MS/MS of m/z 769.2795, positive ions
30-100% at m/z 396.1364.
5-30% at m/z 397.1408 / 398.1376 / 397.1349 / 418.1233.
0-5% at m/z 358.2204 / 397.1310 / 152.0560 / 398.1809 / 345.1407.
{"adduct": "[2M+Na]+", "neutral_mass": "373.1460", "formula": "C19H23N3O3S", "instrument": "Bruker timsTOF Pro 2", "collision_energy": "20/40/60 eV combined", "ccs": "265.0"}
